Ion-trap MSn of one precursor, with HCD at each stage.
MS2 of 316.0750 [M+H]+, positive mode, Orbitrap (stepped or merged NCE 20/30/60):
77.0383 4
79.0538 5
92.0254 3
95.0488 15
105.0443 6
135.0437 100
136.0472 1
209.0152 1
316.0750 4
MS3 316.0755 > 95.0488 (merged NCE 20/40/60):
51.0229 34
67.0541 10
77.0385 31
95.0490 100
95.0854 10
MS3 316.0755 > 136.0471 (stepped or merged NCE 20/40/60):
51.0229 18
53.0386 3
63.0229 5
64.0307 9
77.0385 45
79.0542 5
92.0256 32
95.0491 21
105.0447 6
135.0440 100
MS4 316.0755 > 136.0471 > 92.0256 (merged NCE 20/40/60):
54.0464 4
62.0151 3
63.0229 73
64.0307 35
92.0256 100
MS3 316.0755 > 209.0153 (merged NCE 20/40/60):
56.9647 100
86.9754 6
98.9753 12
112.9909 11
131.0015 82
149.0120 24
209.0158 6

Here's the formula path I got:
C15H14N3O3S+ -(C9H7N3O2S)-> C6H7O+
Q: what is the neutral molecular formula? C15H13N3O3S. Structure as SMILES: COc1ccccc1C(=O)Nc1nnc(Cc2cccs2)o1.
